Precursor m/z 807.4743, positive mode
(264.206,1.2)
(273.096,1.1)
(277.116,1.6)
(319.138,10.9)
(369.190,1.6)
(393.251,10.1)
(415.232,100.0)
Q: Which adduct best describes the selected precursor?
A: [2M+Na]+
Q: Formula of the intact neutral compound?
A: C20H32N4O4
Q: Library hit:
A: ethyl N-(2-{3-[(3-cycloheptyl-1,2,4-oxadiazol-5-yl)methyl]piperidin-1-yl}-2-oxoethyl)carbamate
Q: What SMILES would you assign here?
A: CCOC(=O)NCC(=O)N1CCCC(Cc2nc(C3CCCCCC3)no2)C1
Q: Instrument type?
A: Bruker timsTOF Pro 2
Q: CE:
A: stepped 20/40/60 eV
Q: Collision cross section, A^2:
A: 283.7
